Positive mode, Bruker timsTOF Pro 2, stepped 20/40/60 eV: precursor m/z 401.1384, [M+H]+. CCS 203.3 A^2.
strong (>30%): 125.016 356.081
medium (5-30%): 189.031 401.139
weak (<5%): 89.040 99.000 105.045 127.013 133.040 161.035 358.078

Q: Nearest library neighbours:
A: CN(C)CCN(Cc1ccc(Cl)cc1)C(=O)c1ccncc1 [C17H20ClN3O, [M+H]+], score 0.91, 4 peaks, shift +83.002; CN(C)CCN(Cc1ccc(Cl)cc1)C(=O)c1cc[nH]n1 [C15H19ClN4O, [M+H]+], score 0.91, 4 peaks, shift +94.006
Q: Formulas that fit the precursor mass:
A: C20H21ClN4O3 (+2.3 ppm), C14H23ClF2N4O5 (-3.4 ppm), C15H19ClF2N8O (-6.8 ppm); 162 CHNOPSFCl formulas within 10 ppm
Q: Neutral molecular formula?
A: C20H21ClN4O3
Q: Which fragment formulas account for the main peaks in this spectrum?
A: 356.081 C18H15ClN3O3+; 125.016 C7H6Cl+; 89.040 C7H5+
Q: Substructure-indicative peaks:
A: 125.016 = chlorobenzyl
Q: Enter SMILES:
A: CN(C)CCN(Cc1ccc(Cl)cc1)C(=O)c1ccc2[nH]c(=O)c(=O)[nH]c2c1
